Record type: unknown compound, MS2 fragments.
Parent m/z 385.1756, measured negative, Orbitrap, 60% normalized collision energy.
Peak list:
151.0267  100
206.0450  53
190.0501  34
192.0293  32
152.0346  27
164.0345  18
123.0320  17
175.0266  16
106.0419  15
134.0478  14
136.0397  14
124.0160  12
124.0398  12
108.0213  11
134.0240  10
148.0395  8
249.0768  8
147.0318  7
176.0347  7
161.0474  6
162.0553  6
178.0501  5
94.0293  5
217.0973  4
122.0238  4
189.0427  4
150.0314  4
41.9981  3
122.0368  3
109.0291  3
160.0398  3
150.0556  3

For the [M-H]- case the neutral comes to 385.1756 + 1.0073 = 386.1829 Da.
The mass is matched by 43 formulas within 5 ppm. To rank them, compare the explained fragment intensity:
C14H23FN8O4 +0.6 ppm, 98%
C15H27N6O4P -0.7 ppm, 98%
C21H26N2O5 -3.4 ppm, 98%
Tie-break: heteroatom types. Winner C21H26N2O5 (-3.4 ppm, RDBE 10); runner-up C14H23FN8O4 needs more element kinds.
Given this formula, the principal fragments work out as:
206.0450 C10H8NO4-, loss of C11H17NO
192.0293 C9H6NO4-, loss of C12H19NO
190.0501 C10H8NO3-, loss of C11H17NO2
175.0266 C9H5NO3-, loss of C12H20NO2
164.0345 C8H6NO3-, loss of C13H19NO2
152.0346 C7H6NO3-, loss of C14H19NO2
151.0267 C7H5NO3-, loss of C14H20NO2
123.0320 C6H5NO2-, loss of C15H20NO3
106.0419 C7H6O-, loss of C14H19N2O4
Classification: Benzoxazines / Benzoxazinones
Output: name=Olodaterol; formula=C21H26N2O5; smiles=COc1ccc(CC(C)(C)NCC(O)c2cc(O)cc3c2OCC(=O)N3)cc1
Exact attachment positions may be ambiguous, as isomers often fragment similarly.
